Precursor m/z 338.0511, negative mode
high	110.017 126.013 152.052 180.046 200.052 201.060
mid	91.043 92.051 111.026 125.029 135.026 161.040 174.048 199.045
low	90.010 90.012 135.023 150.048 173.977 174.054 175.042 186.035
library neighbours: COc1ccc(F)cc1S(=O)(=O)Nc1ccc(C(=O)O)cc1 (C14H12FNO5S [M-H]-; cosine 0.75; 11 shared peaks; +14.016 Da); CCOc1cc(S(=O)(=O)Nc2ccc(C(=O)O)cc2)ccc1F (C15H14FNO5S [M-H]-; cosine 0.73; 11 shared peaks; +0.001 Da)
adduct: [M-H]-
candidate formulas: C15H14FNO5S (+2.1 ppm), C8H12ClF2N9S (-2.7 ppm), C16H5N9O (-9.8 ppm); 99 CHNOPSFCl formulas within 10 ppm
formula: C15H14FNO5S
smiles: c1ccc(C(=O)O)c(NS(=O)(=O)c2ccc(F)c(OCC)c2)c1
name: 2-(3-ethoxy-4-fluorobenzenesulfonamido)benzoic acid
instrument: Bruker timsTOF Pro 2
collision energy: 60 eV
ccs: 172.5
